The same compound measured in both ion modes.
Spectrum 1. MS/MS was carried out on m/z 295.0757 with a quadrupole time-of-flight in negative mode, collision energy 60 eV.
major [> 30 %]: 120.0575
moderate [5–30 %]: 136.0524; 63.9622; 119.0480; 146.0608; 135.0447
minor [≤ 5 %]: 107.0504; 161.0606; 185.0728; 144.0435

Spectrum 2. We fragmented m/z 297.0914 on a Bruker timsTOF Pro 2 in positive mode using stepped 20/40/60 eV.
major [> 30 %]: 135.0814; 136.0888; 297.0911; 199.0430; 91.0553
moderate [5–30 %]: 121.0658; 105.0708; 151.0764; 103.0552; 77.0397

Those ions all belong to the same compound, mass 296.0830 from 295.0757 as [M-H]-, 296.0841 from 297.0914 as [M+H]+.
Question: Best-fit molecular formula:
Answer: C13H16N2O4S
Question: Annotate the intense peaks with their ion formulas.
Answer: from the [M-H]- precursor, 120.0575 C8H8O-, 63.9622 O2S-
Question: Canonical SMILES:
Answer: COc1cc(C)c(S(=O)(=O)Nc2nocc2C)cc1C
